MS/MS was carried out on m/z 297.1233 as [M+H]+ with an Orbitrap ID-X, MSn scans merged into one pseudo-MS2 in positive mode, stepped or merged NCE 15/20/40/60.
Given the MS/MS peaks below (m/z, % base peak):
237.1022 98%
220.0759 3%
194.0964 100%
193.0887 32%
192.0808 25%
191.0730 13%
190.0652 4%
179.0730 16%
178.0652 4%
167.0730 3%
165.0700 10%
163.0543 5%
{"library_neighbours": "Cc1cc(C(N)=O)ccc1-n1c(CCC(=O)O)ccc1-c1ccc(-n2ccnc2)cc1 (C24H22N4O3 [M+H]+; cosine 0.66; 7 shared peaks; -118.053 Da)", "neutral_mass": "296.1161", "formula": "C17H16N2O3", "fragments": "237.1022 C15H13N2O+; 194.0964 C14H12N+; 193.0887 C14H11N+; 192.0808 C14H10N+; 179.0730 C13H9N+", "neutral_losses": "C2H4O2 (acetic acid) to 237.1022", "class": "Benzazepines / Dibenzazepines", "name": "Eslicarbazepine acetate", "smiles": "CC(=O)OC1Cc2ccccc2N(C(N)=O)c2ccccc21"}
